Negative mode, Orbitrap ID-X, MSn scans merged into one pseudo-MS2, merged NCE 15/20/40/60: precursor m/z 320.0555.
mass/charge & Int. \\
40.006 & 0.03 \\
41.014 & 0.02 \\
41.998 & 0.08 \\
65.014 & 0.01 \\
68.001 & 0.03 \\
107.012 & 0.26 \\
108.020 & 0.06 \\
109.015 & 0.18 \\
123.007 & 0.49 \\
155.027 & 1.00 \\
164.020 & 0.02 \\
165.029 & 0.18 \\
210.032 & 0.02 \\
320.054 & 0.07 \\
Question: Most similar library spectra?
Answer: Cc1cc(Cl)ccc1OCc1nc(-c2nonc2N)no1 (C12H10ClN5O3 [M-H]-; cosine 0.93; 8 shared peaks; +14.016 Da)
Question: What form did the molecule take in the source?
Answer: [M-H]-
Question: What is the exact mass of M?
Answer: 321.0629
Question: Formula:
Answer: C13H12ClN5O3
Question: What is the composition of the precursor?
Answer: C13H11ClN5O3-
Question: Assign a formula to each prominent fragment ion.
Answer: 165.029 C5H3N5O2-; 155.027 C8H8ClO-; 109.015 C3HN4O-
Question: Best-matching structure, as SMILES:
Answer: n1oc(COc2cc(C)c(Cl)c(C)c2)nc1-c1nonc1N
Question: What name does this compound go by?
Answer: 4-{5-[(4-chloro-3,5-dimethylphenoxy)methyl]-1,2,4-oxadiazol-3-yl}-1,2,5-oxadiazol-3-amine
